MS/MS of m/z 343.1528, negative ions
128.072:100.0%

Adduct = [M-H]-
Formula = C16H20N6O3
Fragments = 128.072 C6H10NO2-
Rdbe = 10
Smiles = Cc1cc(C)nc(-n2nccc2NC(=O)N2CCC(C)(C(=O)O)C2)n1
Instrument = Bruker timsTOF Pro 2
Collision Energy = stepped 20/40/60 eV
Ccs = 187.3
